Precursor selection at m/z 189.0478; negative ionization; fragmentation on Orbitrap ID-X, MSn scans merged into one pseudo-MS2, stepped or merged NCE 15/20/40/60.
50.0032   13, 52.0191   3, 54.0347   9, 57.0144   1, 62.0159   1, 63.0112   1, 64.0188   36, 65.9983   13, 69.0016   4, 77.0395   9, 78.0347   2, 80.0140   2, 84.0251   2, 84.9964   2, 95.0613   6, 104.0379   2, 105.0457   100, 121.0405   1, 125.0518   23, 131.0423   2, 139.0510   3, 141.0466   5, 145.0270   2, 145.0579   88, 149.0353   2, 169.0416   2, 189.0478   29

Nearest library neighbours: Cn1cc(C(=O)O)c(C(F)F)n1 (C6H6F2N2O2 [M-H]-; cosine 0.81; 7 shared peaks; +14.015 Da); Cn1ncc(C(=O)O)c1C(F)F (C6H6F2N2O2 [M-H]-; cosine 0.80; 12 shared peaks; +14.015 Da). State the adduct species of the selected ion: [M-H]-. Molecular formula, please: C7H8F2N2O2. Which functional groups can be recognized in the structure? carboxylic acid, pyrazole. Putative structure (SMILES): Cc1nn(C)c(C(F)F)c1C(=O)O.
